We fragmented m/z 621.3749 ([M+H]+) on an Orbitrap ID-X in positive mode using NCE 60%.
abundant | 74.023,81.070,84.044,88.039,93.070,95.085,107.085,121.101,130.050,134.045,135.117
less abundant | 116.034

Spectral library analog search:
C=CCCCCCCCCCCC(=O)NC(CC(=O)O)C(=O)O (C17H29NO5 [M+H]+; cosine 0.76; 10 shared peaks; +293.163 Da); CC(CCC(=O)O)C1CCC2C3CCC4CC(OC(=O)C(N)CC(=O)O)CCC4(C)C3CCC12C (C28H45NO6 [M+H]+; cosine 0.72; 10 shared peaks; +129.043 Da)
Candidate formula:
C33H52N2O9
Library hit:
GSTO-IN-2
Write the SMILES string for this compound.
CC(CCC(=O)O)C1CCC2C3CCC4CC(OC(=O)C(CC(=O)O)NC(=O)CCC(N)C(=O)O)CCC4(C)C3CCC12C
